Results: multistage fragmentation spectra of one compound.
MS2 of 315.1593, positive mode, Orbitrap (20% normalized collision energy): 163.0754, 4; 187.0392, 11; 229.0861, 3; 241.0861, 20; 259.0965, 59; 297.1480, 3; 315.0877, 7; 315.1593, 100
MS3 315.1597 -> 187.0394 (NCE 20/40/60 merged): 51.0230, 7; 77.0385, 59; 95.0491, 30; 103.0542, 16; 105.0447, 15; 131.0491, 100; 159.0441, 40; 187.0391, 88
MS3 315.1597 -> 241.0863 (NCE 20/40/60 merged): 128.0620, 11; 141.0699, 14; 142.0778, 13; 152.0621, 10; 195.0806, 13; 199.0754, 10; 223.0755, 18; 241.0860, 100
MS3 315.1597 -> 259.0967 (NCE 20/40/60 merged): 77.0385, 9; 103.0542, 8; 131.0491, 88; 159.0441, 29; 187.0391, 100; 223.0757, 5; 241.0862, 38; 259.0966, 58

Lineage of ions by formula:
C19H23O4+ -(C8H16O)-> C11H7O3+
C19H23O4+ -(C4H10O)-> C15H13O3+
C19H23O4+ -(C4H8)-> C15H15O4+
Which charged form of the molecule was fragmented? [M+H]+. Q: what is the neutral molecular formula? C19H22O4. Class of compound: Coumarins and derivatives / Furanocoumarins. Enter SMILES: CC(C)=CCc1c2c(cc3ccc(=O)oc13)CC(C(C)(C)O)O2.
